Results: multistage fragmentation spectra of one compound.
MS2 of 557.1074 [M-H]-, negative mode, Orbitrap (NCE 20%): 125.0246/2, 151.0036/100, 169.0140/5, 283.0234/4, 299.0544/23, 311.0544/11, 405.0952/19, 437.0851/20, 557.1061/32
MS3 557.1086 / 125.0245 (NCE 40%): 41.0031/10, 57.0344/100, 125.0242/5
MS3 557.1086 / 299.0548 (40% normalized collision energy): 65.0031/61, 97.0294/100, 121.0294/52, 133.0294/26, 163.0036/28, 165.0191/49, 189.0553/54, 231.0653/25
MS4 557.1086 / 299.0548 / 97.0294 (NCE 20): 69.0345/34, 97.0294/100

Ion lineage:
C30H21O11-, minus C24H16O8 gives C6H5O3-
C30H21O11-, minus C14H10O5 gives C16H11O6-, minus C11H6O4 gives C5H5O2-
Formula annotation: C30H22O11
Give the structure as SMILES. O1c2cc(O)c3c(c2C2(Oc4cc(O)cc(O)c4C2=O)C1(O)c1ccc(O)cc1)OC(c1ccc(O)cc1)C(O)C3
